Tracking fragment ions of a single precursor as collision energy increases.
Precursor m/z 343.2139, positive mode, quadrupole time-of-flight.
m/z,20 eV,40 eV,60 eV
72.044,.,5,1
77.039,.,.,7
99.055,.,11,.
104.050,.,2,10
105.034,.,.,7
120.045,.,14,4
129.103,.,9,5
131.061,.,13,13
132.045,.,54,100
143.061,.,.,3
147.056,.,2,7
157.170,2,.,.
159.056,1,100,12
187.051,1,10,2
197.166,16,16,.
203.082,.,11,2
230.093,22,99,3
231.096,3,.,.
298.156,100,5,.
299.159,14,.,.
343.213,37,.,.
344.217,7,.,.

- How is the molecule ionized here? [M+H]+
- What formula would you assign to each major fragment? 298.156 C17H20N3O2+, 230.093 C12H12N3O2+, 197.166 C11H21N2O+, 187.051 C10H7N2O2+, 159.056 C9H7N2O+, 131.061 C8H7N2+
- Determine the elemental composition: C19H26N4O2
- Compound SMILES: CN(C)CCN(C(=O)Cn1ncc(=O)c2ccccc21)C1CCCC1
